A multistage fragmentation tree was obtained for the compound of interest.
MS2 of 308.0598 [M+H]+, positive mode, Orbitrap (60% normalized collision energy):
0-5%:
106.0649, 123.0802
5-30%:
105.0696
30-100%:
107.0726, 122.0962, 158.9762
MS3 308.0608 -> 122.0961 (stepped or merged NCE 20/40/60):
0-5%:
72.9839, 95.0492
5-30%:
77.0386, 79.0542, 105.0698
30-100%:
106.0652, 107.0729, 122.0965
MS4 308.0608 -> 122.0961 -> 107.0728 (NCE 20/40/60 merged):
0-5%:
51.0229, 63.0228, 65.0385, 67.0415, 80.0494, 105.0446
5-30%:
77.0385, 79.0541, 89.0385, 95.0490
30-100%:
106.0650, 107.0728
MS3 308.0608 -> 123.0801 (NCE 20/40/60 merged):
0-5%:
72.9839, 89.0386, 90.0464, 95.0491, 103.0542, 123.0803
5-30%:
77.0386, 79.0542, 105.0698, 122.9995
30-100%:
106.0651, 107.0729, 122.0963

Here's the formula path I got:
C16H16Cl2NO+ -(C8H4Cl2O)-> C8H12N+ -(CH3)-> C7H9N+
Anyone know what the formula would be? C16H15Cl2NO
Molecular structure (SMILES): Cc1ccc(C)c(NC(=O)Cc2c(Cl)cccc2Cl)c1
